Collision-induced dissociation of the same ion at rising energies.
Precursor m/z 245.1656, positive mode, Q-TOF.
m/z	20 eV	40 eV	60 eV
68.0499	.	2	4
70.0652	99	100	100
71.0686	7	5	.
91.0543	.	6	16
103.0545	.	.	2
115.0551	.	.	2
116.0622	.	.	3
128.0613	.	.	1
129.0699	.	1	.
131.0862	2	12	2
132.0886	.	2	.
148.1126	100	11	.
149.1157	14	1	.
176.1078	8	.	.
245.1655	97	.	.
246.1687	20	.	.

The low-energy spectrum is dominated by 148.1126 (C10H14N+), the high-energy spectrum by 70.0652 (C4H8N+).
Q: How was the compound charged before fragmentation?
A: [M+H]+
Q: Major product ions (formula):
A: 148.1126 C10H14N+; 131.0862 C10H11+; 91.0543 C7H7+; 70.0652 C4H8N+
Q: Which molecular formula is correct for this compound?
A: C15H20N2O
Q: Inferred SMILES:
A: O=C(C1CCCN1)N1CCC(c2ccccc2)C1
